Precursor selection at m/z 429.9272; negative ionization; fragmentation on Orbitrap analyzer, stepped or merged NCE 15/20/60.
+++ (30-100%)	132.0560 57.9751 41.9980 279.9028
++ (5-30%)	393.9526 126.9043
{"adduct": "[M-H]-", "formula": "C14H11ClIN3OS", "fragments": "279.9028 C7H4ClINO-; 57.9751 CNS-; 41.9980 CNO-", "smiles": "Cc1ccnc(NC(=S)NC(=O)c2cc(I)ccc2Cl)c1", "name": "N-(2-chloro-5-iodobenzoyl)-N'-(4-methyl-2-pyridinyl)thiourea"}
